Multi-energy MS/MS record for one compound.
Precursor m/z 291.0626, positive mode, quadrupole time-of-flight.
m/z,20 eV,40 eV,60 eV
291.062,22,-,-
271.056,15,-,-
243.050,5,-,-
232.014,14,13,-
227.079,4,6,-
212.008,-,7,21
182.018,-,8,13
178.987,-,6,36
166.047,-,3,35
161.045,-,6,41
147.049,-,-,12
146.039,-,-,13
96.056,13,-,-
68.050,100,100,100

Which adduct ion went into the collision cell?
[M+H]+
Q: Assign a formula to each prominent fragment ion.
271.056 C11H10ClF2N4+, 178.987 C7H3ClF3+, 161.045 C7H6F3N+, 96.056 C4H6N3+
Formula:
C11H10ClF3N4
Write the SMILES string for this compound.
Cn1cc(CNc2ccc(Cl)c(C(F)(F)F)c2)nn1
